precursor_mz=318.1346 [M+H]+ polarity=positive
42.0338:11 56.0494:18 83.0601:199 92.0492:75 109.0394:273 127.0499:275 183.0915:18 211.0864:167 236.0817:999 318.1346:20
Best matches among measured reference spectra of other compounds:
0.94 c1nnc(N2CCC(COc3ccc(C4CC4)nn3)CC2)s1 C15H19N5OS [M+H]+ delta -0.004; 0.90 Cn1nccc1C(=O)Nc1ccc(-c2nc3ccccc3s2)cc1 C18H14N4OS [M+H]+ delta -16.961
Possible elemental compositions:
C18H15N5O (-1.1 ppm), C8H21F2N7S2 (+1.7 ppm), C15H24FNOS2 (-3.2 ppm), C9H24ClN5O3S (-4.8 ppm); 21 CHNOPSFCl formulas within 5 ppm
Molecular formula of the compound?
C18H15N5O
Structure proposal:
Cn1ccc(C(=O)Nc2ccc(-c3nc4ccccc4[nH]3)cc2)n1
Instrument:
Orbitrap ID-X
CE:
NCE 60%
